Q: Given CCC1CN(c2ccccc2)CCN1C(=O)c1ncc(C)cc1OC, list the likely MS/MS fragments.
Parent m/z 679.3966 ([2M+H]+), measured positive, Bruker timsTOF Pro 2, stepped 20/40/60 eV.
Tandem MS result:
# INTENSE [> 30 %]
340.201 150.054
# MODERATE [5–30 %]
322.196 173.106
